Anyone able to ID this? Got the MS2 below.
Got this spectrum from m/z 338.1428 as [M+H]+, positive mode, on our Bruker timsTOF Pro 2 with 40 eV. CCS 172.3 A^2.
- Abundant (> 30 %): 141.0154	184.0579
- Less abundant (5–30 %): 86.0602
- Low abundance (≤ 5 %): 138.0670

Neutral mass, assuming [M+H]+: 338.1428 - 1.0073 = 337.1355 Da.
50 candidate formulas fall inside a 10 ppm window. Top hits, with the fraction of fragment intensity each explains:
C15H17F2N5O2 +1.5 ppm, 100%
C12H18F3N5O3 -1.9 ppm, 100%
C10H18ClF2N9 +4.0 ppm, 100%
Coverage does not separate C15H17F2N5O2 from C12H18F3N5O3; the formula is C15H17F2N5O2 (+1.5 ppm, RDBE 9).
Fragment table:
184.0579 C9H8F2NO+, loss of C6H10N4O
141.0154 C7H3F2O+, loss of C8H15N5O
86.0602 C4H8NO+, loss of C11H10F2N4O
These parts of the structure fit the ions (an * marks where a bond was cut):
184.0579 *CCNC(=O)c1ccc(F)cc1F
141.0154 *C(=O)c1ccc(F)cc1F
All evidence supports C15H17F2N5O2 with the connectivity O=C(CCCn1cncn1)NCCNC(=O)c1ccc(F)cc1F.
